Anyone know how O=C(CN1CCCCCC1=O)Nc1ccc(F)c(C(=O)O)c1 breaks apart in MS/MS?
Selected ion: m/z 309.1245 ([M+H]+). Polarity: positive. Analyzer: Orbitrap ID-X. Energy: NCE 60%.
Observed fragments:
Minor: 55.054 [C4H7+]; 56.049 [C3H6N+]; 69.070 [C5H9+]; 81.070 [C6H9+]
Intermediate: 44.049 [C2H6N+]
Dominant: 98.096 [C6H12N+]; 126.091 [C7H12NO+]
